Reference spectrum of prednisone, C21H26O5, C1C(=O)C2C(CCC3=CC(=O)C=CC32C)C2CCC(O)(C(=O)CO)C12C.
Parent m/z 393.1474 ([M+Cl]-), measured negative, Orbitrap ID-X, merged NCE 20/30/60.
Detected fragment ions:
over 30%: [327.1593 [C20H23O4-], 393.1470]
5 to 30%: [123.0445 [C7H7O2-], 136.0521 [C8H8O2-], 137.0599 [C8H9O2-], 149.0599 [C9H9O2-], 201.0914 [C13H13O2-], 285.1488 [C18H21O3-], 299.1644 [C19H23O3-], 324.1356 [C20H20O4-]]
